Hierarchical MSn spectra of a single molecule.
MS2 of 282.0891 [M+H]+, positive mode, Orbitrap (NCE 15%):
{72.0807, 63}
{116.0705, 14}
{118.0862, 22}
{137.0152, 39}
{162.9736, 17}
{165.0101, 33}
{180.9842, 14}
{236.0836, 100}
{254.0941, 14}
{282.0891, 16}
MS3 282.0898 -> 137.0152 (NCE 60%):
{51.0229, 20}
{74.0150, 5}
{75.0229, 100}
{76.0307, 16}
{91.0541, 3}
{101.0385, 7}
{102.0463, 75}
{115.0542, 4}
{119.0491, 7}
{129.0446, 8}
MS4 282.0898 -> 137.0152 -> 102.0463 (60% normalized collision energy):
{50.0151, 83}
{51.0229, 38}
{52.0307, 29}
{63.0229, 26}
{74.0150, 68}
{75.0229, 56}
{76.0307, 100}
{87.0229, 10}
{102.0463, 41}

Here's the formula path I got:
C14H17ClNO3+ -(C6H11NO3)-> C8H6Cl+ -(Cl)-> C8H6+
Formula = C14H16ClNO3
Smiles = CC(C)C(NC(=O)C1Cc2ccc(Cl)cc21)C(=O)O
